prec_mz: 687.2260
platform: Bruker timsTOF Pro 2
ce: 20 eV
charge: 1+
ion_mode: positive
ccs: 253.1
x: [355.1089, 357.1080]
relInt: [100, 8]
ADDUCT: [2M+Na]+
FORMULA: C17H20N2O3S
PRECURSOR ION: C34H40N4NaO6S2+
